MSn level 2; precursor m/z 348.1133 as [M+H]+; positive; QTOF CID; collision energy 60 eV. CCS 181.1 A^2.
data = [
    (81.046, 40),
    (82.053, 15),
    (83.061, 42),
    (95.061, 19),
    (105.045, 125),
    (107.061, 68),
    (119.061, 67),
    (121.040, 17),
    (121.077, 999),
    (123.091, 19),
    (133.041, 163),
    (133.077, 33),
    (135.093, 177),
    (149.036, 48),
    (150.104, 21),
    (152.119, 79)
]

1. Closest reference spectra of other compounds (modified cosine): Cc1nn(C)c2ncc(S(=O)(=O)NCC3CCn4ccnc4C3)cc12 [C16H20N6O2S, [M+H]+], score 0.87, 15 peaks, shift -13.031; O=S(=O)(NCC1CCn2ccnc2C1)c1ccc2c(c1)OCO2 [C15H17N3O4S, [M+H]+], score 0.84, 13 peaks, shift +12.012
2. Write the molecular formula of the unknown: C15H17N5O3S
3. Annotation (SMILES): O=c1[nH]c2ccc(S(=O)(=O)NCC3CCn4ccnc4C3)cc2[nH]1
4. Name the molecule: N-({5H,6H,7H,8H-imidazo[1,2-a]pyridin-7-yl}methyl)-2-oxo-2,3-dihydro-1H-1,3-benzodiazole-5-sulfonamide
